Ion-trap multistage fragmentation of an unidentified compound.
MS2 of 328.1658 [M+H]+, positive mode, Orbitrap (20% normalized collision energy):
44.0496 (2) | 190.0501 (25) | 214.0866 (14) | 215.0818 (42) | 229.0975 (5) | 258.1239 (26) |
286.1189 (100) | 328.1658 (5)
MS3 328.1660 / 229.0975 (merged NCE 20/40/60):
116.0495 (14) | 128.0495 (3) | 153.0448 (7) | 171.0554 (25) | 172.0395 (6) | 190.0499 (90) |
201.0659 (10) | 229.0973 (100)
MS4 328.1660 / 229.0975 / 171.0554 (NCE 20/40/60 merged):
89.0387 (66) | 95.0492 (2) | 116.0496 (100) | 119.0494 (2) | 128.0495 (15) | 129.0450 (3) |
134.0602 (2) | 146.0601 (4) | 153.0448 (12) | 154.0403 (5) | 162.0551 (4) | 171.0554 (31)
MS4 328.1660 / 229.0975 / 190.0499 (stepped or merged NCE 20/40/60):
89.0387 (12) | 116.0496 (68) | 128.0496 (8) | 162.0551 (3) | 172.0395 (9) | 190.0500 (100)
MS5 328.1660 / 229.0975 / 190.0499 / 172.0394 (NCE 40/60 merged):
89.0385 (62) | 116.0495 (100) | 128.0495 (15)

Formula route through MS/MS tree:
C18H22N3O3+, minus C5H9NO gives C13H13N2O2+, minus C3H6O gives C10H7N2O+
Composition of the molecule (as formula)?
C18H21N3O3
What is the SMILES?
CCCOc1nc2ccccc2cc1C(=O)N1CCCNC(=O)C1
